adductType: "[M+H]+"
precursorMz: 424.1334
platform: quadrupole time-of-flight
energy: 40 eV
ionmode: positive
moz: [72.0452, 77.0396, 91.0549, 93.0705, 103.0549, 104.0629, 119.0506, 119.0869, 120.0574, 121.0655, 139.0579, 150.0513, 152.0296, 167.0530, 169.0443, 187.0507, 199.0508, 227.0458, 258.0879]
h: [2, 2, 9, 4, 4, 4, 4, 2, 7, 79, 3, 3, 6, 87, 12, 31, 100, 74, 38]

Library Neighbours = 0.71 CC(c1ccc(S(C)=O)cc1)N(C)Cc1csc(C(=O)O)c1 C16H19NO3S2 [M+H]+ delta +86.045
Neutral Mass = 423.1253
Formula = C22H21N3O4S
Precursor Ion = C22H22N3O4S+
Fragments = 258.0879 C13H12N3O3+, 227.0458 C12H7N2O3+, 199.0508 C11H7N2O2+, 187.0507 C10H7N2O2+, 167.0530 C9H11OS+, 104.0629 C8H8+, 103.0549 C8H7+, 91.0549 C7H7+
Smiles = CC(c1ccc(S(C)=O)cc1)N(C)C(=O)Cn1cnc2c(oc3ccccc32)c1=O
